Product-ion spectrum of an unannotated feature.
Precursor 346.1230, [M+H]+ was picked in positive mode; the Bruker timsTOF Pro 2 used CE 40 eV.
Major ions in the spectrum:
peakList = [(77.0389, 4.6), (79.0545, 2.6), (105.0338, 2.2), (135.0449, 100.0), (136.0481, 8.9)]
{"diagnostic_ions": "135.0449 = methylenedioxybenzyl or methoxybenzoyl; 77.0389 = phenyl", "formula": "C17H19N3O3S", "smiles": "Cc1nc(C(=O)N2CCN(Cc3ccc4c(c3)OCO4)CC2)cs1"}
